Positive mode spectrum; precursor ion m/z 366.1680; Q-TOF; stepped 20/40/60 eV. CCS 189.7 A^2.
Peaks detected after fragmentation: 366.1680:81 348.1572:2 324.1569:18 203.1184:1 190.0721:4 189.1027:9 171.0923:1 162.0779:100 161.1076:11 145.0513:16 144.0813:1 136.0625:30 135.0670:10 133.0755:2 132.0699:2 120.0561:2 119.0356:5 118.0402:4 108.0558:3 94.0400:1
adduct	[M+H]+
neutral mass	365.1600
candidate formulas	C11H24F4N5O2P (+1.0 ppm), C18H19N7O2 (+1.9 ppm), C15H20F5N5 (-8.7 ppm); 69 CHNOPSFCl formulas within 10 ppm
formula	C18H19N7O2
fragments	324.1569 C16H18N7O+; 190.0721 C8H8N5O+; 189.1027 C11H13N2O+; 162.0779 C7H8N5+; 161.1076 C10H13N2+; 145.0513 C7H5N4+; 136.0625 C5H6N5+; 119.0356 C5H3N4+
diagnostic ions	136.0625 = protonated adenine
smiles	CC(=O)N1CCc2c(NC(=O)C(C)n3cnc4c(N)ncnc43)cccc21
